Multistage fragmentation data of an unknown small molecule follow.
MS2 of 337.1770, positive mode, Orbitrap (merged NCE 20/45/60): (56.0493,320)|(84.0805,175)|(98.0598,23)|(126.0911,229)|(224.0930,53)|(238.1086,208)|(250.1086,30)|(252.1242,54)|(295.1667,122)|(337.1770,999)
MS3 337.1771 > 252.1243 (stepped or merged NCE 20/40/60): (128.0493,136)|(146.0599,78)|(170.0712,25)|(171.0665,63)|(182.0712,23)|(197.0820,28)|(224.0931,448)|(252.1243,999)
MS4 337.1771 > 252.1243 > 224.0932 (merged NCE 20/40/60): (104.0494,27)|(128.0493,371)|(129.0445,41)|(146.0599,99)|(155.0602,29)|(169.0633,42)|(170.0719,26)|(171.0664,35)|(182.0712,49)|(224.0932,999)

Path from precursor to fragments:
C18H21N6O+ -(C4H7NO)-> C14H14N5+ -(C2H4)-> C12H10N5+
- By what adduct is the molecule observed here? [M+H]+
- Which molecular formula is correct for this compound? C18H20N6O
- Which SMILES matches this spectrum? CC(=O)N1CCCN(c2cc(-c3ccccc3)nc3ncnn23)CC1
